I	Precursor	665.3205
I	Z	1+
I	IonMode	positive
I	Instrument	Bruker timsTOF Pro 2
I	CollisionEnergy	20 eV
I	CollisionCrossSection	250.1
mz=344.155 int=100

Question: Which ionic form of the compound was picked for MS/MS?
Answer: [2M+Na]+
Question: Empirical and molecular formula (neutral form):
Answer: C17H21F2N3O
